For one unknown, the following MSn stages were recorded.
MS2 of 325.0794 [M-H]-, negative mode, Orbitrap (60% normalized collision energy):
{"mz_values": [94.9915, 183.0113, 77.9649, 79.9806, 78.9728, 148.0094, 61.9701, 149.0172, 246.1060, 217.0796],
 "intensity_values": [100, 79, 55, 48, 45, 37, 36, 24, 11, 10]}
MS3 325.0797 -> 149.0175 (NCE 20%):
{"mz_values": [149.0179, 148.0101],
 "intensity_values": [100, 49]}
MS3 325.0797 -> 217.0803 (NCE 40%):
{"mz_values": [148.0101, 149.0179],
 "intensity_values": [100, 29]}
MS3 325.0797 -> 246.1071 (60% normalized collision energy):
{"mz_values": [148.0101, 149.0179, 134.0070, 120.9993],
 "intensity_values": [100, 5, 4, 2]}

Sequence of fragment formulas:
C13H17N4O2S2- -(C6H12N2O2S)-> C7H5N2S-
C13H17N4O2S2- -(CH4N2O2S)-> C12H13N2S-
C13H17N4O2S2- -(HNO2S)-> C13H16N3S-
- Molecular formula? C13H18N4O2S2
- What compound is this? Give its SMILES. NS(=O)(=O)NCC1CCCN(c2nc3ccccc3s2)C1
